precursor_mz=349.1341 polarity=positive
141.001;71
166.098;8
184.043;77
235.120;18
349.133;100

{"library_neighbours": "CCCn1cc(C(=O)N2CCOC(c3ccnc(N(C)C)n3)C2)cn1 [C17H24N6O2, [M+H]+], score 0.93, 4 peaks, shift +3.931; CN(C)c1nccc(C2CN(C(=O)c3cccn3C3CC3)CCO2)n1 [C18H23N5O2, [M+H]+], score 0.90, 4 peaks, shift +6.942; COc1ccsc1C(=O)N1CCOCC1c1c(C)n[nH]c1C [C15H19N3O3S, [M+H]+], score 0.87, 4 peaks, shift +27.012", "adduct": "[M+H]+", "candidate_formulas": "C16H18ClFN6 (+0.8 ppm), C15H22ClF5O (-3.2 ppm), C16H20N4O3S (+3.5 ppm), C12H24F3N2O2PS (+5.8 ppm), C10H25N2O9P (-8.5 ppm); 85 CHNOPSFCl formulas within 10 ppm", "formula": "C16H20N4O3S", "rdbe": "9", "smiles": "COc1ccsc1C(=O)N1CCOC(c2ccnc(N(C)C)n2)C1", "name": "4-[4-(3-methoxythiophene-2-carbonyl)morpholin-2-yl]-N,N-dimethylpyrimidin-2-amine", "instrument": "Bruker timsTOF Pro 2", "collision_energy": "20 eV", "ccs": "178.8"}
